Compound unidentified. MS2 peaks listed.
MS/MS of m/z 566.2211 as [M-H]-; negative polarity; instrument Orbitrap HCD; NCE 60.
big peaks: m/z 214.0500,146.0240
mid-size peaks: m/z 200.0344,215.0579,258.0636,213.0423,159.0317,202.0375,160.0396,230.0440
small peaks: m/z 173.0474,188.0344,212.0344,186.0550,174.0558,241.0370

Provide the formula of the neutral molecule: C32H30FN5O4. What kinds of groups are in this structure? lactam; imide; tertiary amine; aniline nitrogen; nitrile; benzene ring; piperazine. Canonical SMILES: N#Cc1ccc(N2CCN(Cc3ccc(COc4cccc5c4CN(C4CCC(=O)NC4=O)C5=O)cc3)CC2)c(F)c1. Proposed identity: Mezigdomide.
